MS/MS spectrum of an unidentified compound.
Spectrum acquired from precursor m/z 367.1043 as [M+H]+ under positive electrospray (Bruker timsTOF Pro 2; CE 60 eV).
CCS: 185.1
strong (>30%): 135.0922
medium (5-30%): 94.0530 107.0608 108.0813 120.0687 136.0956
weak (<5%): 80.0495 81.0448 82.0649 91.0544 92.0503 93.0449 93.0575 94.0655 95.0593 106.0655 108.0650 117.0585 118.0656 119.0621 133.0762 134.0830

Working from [M+H]+: M = 367.1043 - 1.0073 = 366.0970 Da.
Mass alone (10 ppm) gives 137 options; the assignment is C16H16F2N4O2S, error +2.2 ppm, RDBE 10.
So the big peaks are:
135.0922 C8H11N2+, loss of C8H6F2N2O2S
120.0687 C7H8N2+, loss of C9H9F2N2O2S
118.0656 C8H8N+, loss of C8H9F2N3O2S
107.0608 C6H7N2+, loss of C10H10F2N2O2S
94.0530 C5H6N2+, loss of C11H11F2N2O2S
Cleaved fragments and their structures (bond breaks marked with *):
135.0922 *Cc1cn2c(n1)CCCC2
120.0687 *c1cn2c(n1)CCCC2
Spectrum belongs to 4-cyano-2,6-difluoro-N-({5H,6H,7H,8H-imidazo[1,2-a]pyridin-2-yl}methyl)-N-methylbenzene-1-sulfonamide (C16H16F2N4O2S); structure given as CN(Cc1cn2c(n1)CCCC2)S(=O)(=O)c1c(F)cc(C#N)cc1F.
